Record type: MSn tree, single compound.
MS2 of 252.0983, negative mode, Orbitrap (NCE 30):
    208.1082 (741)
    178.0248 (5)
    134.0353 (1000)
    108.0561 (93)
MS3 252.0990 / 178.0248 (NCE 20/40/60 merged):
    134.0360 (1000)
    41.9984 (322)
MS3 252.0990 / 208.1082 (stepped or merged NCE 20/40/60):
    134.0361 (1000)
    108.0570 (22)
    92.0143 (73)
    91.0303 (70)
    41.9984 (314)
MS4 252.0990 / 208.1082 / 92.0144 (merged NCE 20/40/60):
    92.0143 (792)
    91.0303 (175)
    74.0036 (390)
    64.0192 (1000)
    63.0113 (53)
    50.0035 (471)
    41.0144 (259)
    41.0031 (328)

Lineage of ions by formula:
C11H14N3O4-, minus C4H10O gives C7H4N3O3-
C11H14N3O4-, minus CO2 gives C10H14N3O2-
adduct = [M-H]-
formula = C11H15N3O4
smiles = CC(C)(C)OC(=O)Nc1ncc(C(=O)O)c(C)n1
